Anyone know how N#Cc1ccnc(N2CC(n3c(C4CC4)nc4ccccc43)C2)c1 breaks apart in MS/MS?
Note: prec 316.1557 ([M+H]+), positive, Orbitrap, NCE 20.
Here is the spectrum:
S (>30%):
158.0710 [C9H8N3+], 316.1568 [C19H18N5+]
M (5-30%):
105.0695, 185.1074 [C12H13N2+]
